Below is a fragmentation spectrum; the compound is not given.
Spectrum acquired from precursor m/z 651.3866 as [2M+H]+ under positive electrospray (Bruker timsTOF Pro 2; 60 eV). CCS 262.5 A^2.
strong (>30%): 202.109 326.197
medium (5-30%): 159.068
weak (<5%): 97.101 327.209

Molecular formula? C18H23N5O. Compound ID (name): 2-cyclohexyl-1-[3-(pyridin-3-yl)-5H,6H,7H,8H-[1,2,4]triazolo[4,3-a]pyrazin-7-yl]ethan-1-one. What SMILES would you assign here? O=C(CC1CCCCC1)N1CCn2c(nnc2-c2cccnc2)C1.
